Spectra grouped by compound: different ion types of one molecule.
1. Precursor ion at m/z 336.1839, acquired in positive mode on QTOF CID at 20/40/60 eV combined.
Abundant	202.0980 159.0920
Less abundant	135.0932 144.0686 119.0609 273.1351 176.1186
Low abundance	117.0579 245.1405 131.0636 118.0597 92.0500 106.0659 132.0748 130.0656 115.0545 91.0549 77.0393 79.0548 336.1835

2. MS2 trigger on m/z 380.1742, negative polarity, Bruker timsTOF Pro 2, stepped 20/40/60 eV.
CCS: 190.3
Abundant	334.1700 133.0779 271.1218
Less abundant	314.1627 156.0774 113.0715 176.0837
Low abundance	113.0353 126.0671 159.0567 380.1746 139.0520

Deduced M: 335.1766 from 336.1839 as [M+H]+, 335.1760 from 380.1742 as [M+HCOO]-.
- Molecular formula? C16H22FN5O2
- For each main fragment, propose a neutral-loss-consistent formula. from the [M+HCOO]- precursor, 334.1700 C16H21FN5O2-, 314.1627 C16H20N5O2-, 156.0774 C6H10N3O2-, 133.0779 C5H10FN2O-, 113.0715 C5H9N2O-
- What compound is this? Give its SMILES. CC(NC(=O)NCCc1nn(C)c2ccccc12)C(=O)NCCF
